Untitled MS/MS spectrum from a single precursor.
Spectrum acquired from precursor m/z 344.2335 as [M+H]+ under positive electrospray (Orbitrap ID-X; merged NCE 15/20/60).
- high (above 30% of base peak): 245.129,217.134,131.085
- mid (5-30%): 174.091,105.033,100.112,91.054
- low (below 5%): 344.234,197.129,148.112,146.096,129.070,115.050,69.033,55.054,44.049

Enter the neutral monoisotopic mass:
343.2260
Formula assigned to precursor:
C20H30N3O2+
Fragmentation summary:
245.129 C14H17N2O2+, 217.134 C13H17N2O+, 174.091 C11H12NO+, 131.085 C10H11+, 91.054 C7H7+
What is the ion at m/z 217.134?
C13H17N2O+
Proposed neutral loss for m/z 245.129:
C6H13N
Characteristic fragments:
91.054 = benzyl/tropylium
So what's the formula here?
C20H29N3O2
Ring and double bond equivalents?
8
Groups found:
amide; urea; benzene ring; piperidine; pyrrolidine
Structure, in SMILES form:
CC(NC(=O)N1CCCC1c1ccccc1)C(=O)N1CCCCC1C
